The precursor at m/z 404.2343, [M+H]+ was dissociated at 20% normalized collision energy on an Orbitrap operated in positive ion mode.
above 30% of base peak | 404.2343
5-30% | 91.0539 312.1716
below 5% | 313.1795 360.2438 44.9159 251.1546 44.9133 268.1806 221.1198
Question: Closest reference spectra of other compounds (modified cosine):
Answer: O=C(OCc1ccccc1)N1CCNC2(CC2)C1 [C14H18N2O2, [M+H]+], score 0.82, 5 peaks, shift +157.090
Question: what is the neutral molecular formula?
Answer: C25H29N3O2
Question: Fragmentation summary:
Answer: 313.1795 C18H23N3O2+; 312.1716 C18H22N3O2+; 91.0539 C7H7+
Question: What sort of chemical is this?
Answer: Indoloquinolines
Question: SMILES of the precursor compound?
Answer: O=C(NCC1CC2c3cccc4c3c(cn4C)CC2N(C)C1)OCc1ccccc1
Question: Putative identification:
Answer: metergoline
